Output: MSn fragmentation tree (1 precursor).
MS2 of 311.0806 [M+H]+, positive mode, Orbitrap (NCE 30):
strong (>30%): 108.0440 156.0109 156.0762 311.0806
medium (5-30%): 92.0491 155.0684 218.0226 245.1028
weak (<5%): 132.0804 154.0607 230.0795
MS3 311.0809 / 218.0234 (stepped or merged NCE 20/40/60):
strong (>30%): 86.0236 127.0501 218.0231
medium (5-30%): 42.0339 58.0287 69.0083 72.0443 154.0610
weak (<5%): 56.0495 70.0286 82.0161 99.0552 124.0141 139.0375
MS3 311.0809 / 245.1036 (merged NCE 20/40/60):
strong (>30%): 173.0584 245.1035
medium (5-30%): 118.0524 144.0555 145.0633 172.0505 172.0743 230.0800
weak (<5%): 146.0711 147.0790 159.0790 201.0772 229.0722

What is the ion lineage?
C12H15N4O4S+, minus C6H7N gives C6H8N3O4S+
FORMULA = C12H14N4O4S
SMILES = COc1cc(NS(=O)(=O)c2ccc(N)cc2)nc(OC)n1
NAME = sulfadimethoxine
